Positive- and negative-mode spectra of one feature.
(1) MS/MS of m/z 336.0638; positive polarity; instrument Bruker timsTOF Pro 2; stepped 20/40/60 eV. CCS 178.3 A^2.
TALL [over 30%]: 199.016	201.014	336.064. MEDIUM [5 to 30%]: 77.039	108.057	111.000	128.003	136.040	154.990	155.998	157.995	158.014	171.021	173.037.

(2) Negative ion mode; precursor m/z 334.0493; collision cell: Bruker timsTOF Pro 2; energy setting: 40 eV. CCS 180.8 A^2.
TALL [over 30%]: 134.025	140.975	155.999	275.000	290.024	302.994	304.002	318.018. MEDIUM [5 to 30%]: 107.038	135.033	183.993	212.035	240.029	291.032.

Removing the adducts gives 335.0565 from 336.0638 as [M+H]+, 335.0566 from 334.0493 as [M-H]-.
Formula	C16H14ClNO5
Fragments	from the [M-H]- precursor, 304.002 C14H7ClNO5-; 302.994 C14H6ClNO5-; 290.024 C14H9ClNO4-; 155.999 C7H5ClO2-; 134.025 C7H4NO2-
Smiles	COc1cc(C(=O)Nc2ccc3c(c2)OCO3)cc(Cl)c1OC
